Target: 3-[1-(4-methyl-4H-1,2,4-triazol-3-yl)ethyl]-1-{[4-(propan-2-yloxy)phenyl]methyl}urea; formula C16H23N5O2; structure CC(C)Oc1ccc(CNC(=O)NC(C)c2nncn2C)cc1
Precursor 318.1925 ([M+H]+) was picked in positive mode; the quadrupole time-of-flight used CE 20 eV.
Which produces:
84.056; 43% | 107.050; 100% | 110.072; 6% | 127.099; 95% | 149.097; 69% | 153.078; 65% | 318.192; 8%
Ion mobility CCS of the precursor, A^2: 178.9
